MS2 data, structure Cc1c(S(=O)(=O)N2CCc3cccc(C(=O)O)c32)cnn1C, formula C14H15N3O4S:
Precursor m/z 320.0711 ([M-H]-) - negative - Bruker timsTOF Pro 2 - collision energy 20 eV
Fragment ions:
158.0156, 178 C5H6N2O2S-; 159.0238, 297; 170.0981, 48; 183.0935, 20; 212.1195, 265; 276.0814, 1000 C13H14N3O2S-; 320.0712, 69 C14H14N3O4S-
Ion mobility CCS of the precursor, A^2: 175.8
